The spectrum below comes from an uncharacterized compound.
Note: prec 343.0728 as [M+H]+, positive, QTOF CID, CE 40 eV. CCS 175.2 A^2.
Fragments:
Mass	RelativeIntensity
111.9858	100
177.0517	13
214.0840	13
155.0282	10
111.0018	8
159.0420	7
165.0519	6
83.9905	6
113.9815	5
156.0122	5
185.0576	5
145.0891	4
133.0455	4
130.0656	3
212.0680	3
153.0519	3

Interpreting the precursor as [M+H]+ gives M = 343.0728 - 1.0073, i.e. 342.0655 Da.
Mass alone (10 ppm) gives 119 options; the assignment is C15H13F3N2O2S, error +1.6 ppm, RDBE 9.
Fragments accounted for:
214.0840 C11H11F3N+, loss of C4H3NO2S
212.0680 C11H9F3N+, loss of C4H5NO2S
185.0576 C10H8F3+, loss of C5H6N2O2S
177.0517 C8H8F3O+, loss of C7H6N2OS
159.0420 C8H6F3+, loss of C7H8N2O2S
156.0122 C6H6NO2S+, loss of C9H8F3N
145.0891 C10H11N+, loss of C5H3F3NO2S
130.0656 C9H8N+, loss of C6H6F3NO2S
83.9905 C3H2NS+, loss of C12H12F3NO2
Explained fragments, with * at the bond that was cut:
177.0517 *OC(*)c1ccc(C(F)(F)F)cc1
159.0420 *C(*)c1ccc(C(F)(F)F)cc1
83.9905 *c1cscn1
So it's O=C(c1cscn1)N1CCOC(c2ccc(C(F)(F)F)cc2)C1, which fits C15H13F3N2O2S.
